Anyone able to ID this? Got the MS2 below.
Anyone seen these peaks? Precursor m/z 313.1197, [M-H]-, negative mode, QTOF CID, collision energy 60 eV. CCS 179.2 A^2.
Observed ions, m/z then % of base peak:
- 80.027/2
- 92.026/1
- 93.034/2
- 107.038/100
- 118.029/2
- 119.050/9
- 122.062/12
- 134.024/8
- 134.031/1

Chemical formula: C17H18N2O4. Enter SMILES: COc1cccc(NC(=O)CNC(=O)c2ccccc2OC)c1.
